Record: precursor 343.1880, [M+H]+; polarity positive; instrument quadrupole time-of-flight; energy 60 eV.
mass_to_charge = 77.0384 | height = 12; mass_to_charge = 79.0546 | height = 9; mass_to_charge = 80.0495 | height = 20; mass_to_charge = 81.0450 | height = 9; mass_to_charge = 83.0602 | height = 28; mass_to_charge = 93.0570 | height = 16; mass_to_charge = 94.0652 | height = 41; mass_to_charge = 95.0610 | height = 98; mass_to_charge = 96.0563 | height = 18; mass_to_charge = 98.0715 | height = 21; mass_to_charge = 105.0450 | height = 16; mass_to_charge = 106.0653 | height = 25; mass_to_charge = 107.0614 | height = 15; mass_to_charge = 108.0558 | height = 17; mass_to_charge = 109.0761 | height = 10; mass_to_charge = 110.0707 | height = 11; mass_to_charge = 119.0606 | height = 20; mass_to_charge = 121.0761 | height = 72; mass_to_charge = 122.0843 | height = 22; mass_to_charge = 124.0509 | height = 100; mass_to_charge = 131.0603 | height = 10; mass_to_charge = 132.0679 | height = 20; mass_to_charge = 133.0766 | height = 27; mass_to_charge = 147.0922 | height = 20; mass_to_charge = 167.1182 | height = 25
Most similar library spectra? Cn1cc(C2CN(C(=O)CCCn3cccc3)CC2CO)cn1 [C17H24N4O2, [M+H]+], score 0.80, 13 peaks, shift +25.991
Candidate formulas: C17H22N6O2 (+0.9 ppm), C21H26O4 (-7.0 ppm), C15H32Cl2N2O2 (-9.8 ppm); 45 CHNOPSFCl formulas within 10 ppm
Chemical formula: C17H22N6O2
Can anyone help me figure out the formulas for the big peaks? 124.0509 C5H6N3O+, 121.0761 C7H9N2+, 95.0610 C5H7N2+, 94.0652 C6H8N+, 83.0602 C4H7N2+
What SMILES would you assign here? Cc1cc(NC(=O)C2CCCOC2c2ccnn2C)nn1CCC#N
